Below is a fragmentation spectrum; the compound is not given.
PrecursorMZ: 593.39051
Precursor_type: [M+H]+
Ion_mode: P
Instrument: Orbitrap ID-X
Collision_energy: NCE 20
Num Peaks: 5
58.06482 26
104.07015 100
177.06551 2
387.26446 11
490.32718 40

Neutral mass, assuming [M+H]+: 593.39051 - 1.0073 = 592.3832 Da.
5 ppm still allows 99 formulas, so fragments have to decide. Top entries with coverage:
C31H52N4O7 -0.6 ppm, 100%
C27H48F4N8O2 -0.7 ppm, 100%
C33H57N2O3PS +0.8 ppm, 100%
C28H52F3N6O2P -1.5 ppm, 100%
C32H53FN4O3S +1.7 ppm, 100%
Candidate C31H52N4O7 preferred (-0.6 ppm, RDBE 8); candidates such as C27H48F4N8O2 achieve the same coverage only with more heteroatom kinds.
Major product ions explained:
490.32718 C27H44N3O5+, loss of C4H9NO2
387.26446 C23H35N2O3+, loss of C8H18N2O4
104.07015 C4H10NO2+, loss of C27H43N3O5
58.06482 C3H8N+, loss of C28H45N3O7; dimethyliminium
Rough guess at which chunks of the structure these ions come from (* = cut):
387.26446 *CC(NC(=O)CCCCCCCCCCCCC)C(*)c1ccc([N+](=O)[O-])cc1
Correct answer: CCCCCCCCCCCCCC(=O)NC(COC(=O)CN(C)C)C(OC(=O)CN(C)C)c1ccc([N+](=O)[O-])cc1 with formula C31H52N4O7
